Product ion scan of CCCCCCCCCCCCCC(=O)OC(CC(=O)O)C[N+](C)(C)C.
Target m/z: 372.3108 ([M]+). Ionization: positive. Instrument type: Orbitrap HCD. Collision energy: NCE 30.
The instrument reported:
strong (>30%): 85.028 [C4H5O2+]
medium (5-30%): 60.081 [C3H10N+]
weak (<5%): 144.102 [C7H14NO2+] 211.206 [C14H27O+] 313.239 [C18H33O4+] 372.313 [C21H42NO4+]
